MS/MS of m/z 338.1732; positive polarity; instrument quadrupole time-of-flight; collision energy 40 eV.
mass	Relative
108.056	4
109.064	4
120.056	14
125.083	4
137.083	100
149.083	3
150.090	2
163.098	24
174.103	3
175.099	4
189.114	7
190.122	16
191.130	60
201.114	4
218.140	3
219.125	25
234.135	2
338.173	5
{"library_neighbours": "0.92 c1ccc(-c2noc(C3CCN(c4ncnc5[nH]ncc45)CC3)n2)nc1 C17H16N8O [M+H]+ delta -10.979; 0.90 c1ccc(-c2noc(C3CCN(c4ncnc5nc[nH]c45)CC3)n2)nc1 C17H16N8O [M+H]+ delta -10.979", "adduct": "[M+H]+", "neutral_mass": "337.1651", "candidate_formulas": "C14H20FN7O2 (-1.0 ppm), C17H19N7O (+2.4 ppm), C11H21F2N7O3 (-4.4 ppm), C11H24ClN7O3 (+8.9 ppm); 37 CHNOPSFCl formulas within 10 ppm", "formula": "C17H19N7O", "precursor_ion": "C17H20N7O+", "smiles": "Cc1cc(N2CCC(c3nc(-c4ccccn4)no3)CC2)nc(N)n1"}
